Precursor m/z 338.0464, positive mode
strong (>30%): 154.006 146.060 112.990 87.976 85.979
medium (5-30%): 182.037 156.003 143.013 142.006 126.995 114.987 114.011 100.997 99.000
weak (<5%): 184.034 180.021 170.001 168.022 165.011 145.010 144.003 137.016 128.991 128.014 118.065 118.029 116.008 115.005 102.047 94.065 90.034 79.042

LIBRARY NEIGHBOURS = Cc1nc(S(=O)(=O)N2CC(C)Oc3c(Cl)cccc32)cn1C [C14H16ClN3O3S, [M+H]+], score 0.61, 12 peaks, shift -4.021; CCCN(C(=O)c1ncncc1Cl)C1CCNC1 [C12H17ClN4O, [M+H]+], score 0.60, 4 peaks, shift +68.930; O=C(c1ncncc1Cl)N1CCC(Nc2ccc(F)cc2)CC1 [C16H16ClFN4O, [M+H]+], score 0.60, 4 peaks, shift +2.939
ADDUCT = [M+H]+
NEUTRAL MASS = 337.0385
FORMULA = C15H13Cl2N3O2
FRAGMENTS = 182.037 C9H9ClNO+, 154.006 C7H5ClNO+, 146.060 C9H8NO+, 142.006 C6H5ClNO+, 126.995 C6H4ClO+, 114.011 C5H5ClN+, 112.990 C4H2ClN2+, 99.000 C5H4Cl+
RDBE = 10
SMILES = CCC1CN(C(=O)c2ncncc2Cl)c2cccc(Cl)c2O1
NAME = 8-chloro-4-(5-chloropyrimidine-4-carbonyl)-2-ethyl-3,4-dihydro-2H-1,4-benzoxazine
INSTRUMENT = Bruker timsTOF Pro 2
COLLISION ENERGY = 60 eV
CCS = 171.0
